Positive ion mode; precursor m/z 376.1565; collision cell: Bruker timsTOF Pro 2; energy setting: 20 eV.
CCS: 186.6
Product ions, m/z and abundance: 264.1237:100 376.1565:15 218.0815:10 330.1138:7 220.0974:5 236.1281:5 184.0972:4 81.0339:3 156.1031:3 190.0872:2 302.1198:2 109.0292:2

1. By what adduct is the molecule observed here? [M+H]+
2. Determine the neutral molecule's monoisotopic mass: 375.1482
3. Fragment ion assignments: 330.1138 C18H17FNO4+; 236.1281 C13H18NO3+; 218.0815 C12H12NO3+
4. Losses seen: C2H6O (ethanol) to 330.1138
5. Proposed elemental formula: C20H22FNO5
6. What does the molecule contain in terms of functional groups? ester, amide, benzene ring, piperidine, furan, aryl fluoride
7. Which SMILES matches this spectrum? CCOC(=O)C1CCCN(C(=O)c2ccc(COc3ccc(F)cc3)o2)C1
